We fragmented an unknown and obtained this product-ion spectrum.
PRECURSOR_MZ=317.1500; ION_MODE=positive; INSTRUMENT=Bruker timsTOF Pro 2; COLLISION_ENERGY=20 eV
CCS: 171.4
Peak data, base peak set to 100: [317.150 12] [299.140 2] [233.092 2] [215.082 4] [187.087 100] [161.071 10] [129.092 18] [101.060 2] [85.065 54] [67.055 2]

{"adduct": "[M+H]+", "neutral_mass": "316.1423", "precursor_ion": "C17H21N2O4+", "fragments": "187.087 C11H11N2O+, 129.092 C7H13O2+, 85.065 C5H9O+", "formula": "C17H20N2O4", "rdbe": "9", "groups": "amide; benzene ring", "smiles": "CC(OCC1CCCO1)C(=O)Nc1ccccc1-c1ncco1"}
